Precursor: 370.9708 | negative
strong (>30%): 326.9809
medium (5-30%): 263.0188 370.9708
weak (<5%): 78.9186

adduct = [M-H]-
formula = C13H13BrN2O4S
precursor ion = C13H12BrN2O4S-
fragments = 326.9809 C12H12BrN2O2S-
groups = carboxylic acid, nitrile, sulfonamide, benzene ring, piperidine, aryl bromide
smiles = Brc1cc(S(=O)(=O)N2CCCC(C(=O)O)C2)ccc1C#N
instrument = Bruker timsTOF Pro 2
collision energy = 20 eV
ccs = 170.0
